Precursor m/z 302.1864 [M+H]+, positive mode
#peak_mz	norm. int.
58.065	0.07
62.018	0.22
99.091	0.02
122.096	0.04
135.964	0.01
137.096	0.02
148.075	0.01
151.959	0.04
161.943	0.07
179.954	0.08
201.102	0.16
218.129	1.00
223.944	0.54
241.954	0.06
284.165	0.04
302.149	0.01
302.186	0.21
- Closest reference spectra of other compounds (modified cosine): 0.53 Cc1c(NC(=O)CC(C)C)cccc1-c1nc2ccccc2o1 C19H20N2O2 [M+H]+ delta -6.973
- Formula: C17H23N3O2
- Note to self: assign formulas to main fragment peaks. 218.129 C12H16N3O+; 201.102 C12H13N2O+; 58.065 C3H8N+
- Notes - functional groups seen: amide, benzene ring
- What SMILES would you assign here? C1CC1C(=O)Nc1cccc(C(C)=NNC(=O)CCCC)c1
- Which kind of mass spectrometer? Orbitrap ID-X
- Which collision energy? 20% (normalized)
